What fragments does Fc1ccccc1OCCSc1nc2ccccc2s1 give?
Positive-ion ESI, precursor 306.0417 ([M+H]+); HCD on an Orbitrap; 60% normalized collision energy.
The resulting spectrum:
S, above 30% of base peak at m/z 91.0541 [C7H7+]	109.0447 [C7H6F+]	136.0215 [C7H6NS+]	165.9780 [C7H4NS2+]	166.9858 [C7H5NS2+]	167.9936 [C7H6NS2+]	194.0092 [C9H8NS2+].
M, 5-30% at m/z 111.0604 [C7H8F+].
